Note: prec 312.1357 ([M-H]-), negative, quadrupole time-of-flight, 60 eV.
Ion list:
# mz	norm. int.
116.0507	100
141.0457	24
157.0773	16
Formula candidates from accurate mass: C17H19N3O3 (+1.1 ppm), C14H26ClF2NS (-4.1 ppm), C17H19F4N (-7.6 ppm), C13H15N9O (+9.6 ppm); 35 CHNOPSFCl formulas within 10 ppm. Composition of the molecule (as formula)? C17H19N3O3. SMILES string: Cc1nn(-c2ccccc2)cc1C(=O)NC1CCC(C(=O)O)C1.
